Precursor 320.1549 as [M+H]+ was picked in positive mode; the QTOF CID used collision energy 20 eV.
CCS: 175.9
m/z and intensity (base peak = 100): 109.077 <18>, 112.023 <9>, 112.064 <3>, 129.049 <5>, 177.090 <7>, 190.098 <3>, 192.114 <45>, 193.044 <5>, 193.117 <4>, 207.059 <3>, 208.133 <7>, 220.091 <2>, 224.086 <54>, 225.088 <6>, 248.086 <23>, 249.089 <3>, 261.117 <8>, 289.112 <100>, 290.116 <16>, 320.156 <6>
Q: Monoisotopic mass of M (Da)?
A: 319.1467
Q: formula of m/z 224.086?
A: C10H14N3OS+
Q: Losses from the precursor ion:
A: CH5N (methylamine) to 289.112
Q: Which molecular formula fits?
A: C15H21N5OS
Q: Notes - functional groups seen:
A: lactam, secondary amine, pyrazole, thiazole
Q: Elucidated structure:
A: Cc1csc(CNC2CC(=O)N(C)C2c2cnn(C)c2C)n1
Q: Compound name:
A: (4R,5S)-5-(1,5-dimethyl-1H-pyrazol-4-yl)-1-methyl-4-{[(4-methyl-1,3-thiazol-2-yl)methyl]amino}pyrrolidin-2-one
